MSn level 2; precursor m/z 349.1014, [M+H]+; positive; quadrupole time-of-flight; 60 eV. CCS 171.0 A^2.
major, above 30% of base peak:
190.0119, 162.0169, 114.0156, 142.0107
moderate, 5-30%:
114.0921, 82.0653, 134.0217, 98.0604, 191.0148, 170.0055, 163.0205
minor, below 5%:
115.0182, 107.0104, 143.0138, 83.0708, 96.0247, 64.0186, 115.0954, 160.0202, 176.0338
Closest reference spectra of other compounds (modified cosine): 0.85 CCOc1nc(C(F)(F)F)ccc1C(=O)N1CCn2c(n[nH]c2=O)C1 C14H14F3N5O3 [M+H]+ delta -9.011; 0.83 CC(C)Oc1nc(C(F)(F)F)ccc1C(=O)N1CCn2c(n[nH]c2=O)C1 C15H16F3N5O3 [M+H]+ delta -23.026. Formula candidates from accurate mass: C16H19ClF2O4 (+0.4 ppm), C14H15F3N2O5 (+2.3 ppm), C9H16ClF3N6O3 (+4.8 ppm), C14H16ClF3N4O (-6.8 ppm), C9H14ClFN10O2 (-9.3 ppm); 111 CHNOPSFCl formulas within 10 ppm. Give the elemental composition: C14H15F3N2O5. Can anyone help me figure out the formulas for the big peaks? 190.0119 C7H3F3NO2+; 162.0169 C6H3F3NO+; 134.0217 C5H3F3N+; 114.0921 C6H12NO+; 98.0604 C5H8NO+; 82.0653 C5H8N+. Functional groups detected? carboxylic acid, amide, methoxy, pyridine, pyrrolidine, trifluoromethyl. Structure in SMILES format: C1CCN(C(=O)c2ccc(C(F)(F)F)[nH]c2=O)C1(COC)C(=O)O.
